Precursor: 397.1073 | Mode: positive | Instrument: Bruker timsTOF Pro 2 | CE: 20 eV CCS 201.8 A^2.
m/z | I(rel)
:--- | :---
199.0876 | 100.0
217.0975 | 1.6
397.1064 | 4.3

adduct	[M+H]+
candidate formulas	C15H14F2N6O5 (+1.6 ppm), C20H17ClN4O3 (+2.8 ppm), C16H22ClFO8 (+3.3 ppm); 202 CHNOPSFCl formulas within 10 ppm
formula	C20H17ClN4O3
groups	amide; lactam; benzene ring; pyrazole; aryl chloride
smiles	Cc1ccc(-n2nc(C(=O)Nc3cc4c(cc3Cl)NC(=O)CO4)cc2C)cc1
